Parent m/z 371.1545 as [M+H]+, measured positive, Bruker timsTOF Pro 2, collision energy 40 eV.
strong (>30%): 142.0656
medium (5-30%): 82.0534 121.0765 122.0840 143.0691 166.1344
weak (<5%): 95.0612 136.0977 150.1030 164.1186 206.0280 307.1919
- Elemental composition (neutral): C19H22N4O2S
- Connectivity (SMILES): CN(CC1CCc2nccn2C1)S(=O)(=O)Cc1cccc2cccnc12
